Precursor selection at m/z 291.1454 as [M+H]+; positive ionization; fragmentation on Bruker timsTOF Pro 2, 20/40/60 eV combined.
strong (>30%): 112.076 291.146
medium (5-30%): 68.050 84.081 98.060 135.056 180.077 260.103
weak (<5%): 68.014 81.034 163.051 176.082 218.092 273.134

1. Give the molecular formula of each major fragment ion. 135.056 C7H7N2O+, 112.076 C6H10NO+, 68.050 C4H6N+
2. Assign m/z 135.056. C7H7N2O+
3. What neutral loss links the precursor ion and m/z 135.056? C7H12N2O2
4. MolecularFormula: C14H18N4O3
5. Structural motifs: amide, lactam, pyrimidine
6. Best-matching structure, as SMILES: CN1C(=O)CCC1CNC(=O)c1cc(=O)[nH]c(C2CC2)n1
